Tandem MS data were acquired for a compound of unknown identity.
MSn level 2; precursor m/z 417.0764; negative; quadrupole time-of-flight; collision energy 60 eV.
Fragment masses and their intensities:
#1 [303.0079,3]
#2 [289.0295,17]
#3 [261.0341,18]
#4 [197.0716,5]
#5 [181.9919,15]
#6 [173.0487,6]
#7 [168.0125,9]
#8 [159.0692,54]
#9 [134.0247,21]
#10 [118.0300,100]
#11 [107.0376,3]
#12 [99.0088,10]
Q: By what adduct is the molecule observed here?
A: [M-H]-
Q: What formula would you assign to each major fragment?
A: 289.0295 C13H9N2O4S-, 261.0341 C12H9N2O3S-, 159.0692 C10H9NO-, 134.0247 C7H4NO2-, 118.0300 C7H4NO-
Q: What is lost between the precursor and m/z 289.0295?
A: C6H8O3
Q: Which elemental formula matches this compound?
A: C19H18N2O7S
Q: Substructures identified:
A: carboxylic acid, lactam, aniline nitrogen, sulfonamide, benzene ring
Q: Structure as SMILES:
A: N(c1ccc2c(c1)OCCO2)S(=O)(=O)c1ccc(N2CC(C(=O)O)CC2=O)cc1
